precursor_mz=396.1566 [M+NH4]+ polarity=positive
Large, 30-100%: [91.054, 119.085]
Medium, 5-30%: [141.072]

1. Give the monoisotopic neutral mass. 378.1225
2. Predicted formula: C16H21F3N2O3S
3. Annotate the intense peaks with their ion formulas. 119.085 C9H11+, 91.054 C7H7+
4. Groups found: amide; sulfonamide; benzene ring; trifluoromethyl
5. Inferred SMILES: Cc1ccc(CCN(CC(F)(F)F)C(=O)C2CCN(C)S2(=O)=O)cc1
6. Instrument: Bruker timsTOF Pro 2
7. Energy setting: stepped 20/40/60 eV
8. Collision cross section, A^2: 268.5
